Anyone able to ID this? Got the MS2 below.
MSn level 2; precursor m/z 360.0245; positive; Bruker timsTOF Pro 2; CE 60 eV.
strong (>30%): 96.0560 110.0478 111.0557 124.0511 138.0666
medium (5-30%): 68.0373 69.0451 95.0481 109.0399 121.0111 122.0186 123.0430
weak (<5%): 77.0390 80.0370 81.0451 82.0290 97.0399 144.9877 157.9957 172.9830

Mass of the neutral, [M+H]+ basis: 360.0245 - 1.0073 = 359.0172 Da
Elemental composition C13H14ClN3O3S2 (+2.0 ppm, RDBE 8), picked from 145 formulas within 10 ppm.
Identify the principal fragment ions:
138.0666 C6H8N3O+, loss of C7H7ClO2S2
124.0511 C5H6N3O+, loss of C8H9ClO2S2
111.0557 C5H7N2O+, loss of C8H8ClNO2S2
96.0560 C4H6N3+, loss of C9H9ClO3S2
69.0451 C3H5N2+, loss of C10H10ClNO3S2
Pieces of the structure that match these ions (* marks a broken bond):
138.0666 *N(C)c1ncc(OC)cn1
111.0557 *c1ncc(OC)cn1
The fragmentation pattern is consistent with COc1cnc(N(C)S(=O)(=O)c2ccc(SC)c(Cl)c2)nc1, formula C13H14ClN3O3S2.
